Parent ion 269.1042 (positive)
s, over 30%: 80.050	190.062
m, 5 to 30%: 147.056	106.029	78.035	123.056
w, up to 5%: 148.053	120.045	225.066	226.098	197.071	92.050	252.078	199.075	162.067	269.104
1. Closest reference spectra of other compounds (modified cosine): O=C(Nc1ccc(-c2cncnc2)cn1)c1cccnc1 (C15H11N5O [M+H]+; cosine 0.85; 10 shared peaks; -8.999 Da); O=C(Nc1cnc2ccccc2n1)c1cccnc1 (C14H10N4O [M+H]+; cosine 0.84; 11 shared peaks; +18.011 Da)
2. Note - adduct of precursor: [M+H]+
3. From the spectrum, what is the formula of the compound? C14H12N4O2
4. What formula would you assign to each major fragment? 190.062 C9H8N3O2+, 147.056 C8H7N2O+, 106.029 C6H4NO+, 80.050 C5H6N+, 78.035 C5H4N+
5. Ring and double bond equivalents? 11
6. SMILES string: c1ccc(C(=O)Nc2ncnc3oc(C)c(C)c23)cn1
7. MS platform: Bruker timsTOF Pro 2
8. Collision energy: 40 eV
9. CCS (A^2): 162.7
